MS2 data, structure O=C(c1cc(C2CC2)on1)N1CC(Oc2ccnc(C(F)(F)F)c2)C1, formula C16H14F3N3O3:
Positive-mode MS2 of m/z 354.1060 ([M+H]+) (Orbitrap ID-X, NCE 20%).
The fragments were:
55.0542 257
56.0495 61
67.0541 49
69.0334 348
82.0286 50
94.0650 101
122.0601 43
126.0549 43
149.0709 37
154.0497 136
191.0814 999
354.1053 269
